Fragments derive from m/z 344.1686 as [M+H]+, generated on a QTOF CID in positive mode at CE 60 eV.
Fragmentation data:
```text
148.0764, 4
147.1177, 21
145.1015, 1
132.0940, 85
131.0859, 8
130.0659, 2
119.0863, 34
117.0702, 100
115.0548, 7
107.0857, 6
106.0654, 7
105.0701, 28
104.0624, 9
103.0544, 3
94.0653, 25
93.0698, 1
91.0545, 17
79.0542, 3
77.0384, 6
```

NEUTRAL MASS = 343.1606
FORMULA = C20H25NO2S
FRAGMENTS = 147.1177 C11H15+, 132.0940 C10H12+, 119.0863 C9H11+, 117.0702 C9H9+, 94.0653 C6H8N+
SMILES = C(=O)(CCS(=O)Cc1ccc(C(C)(C)C)cc1)Nc1ccccc1
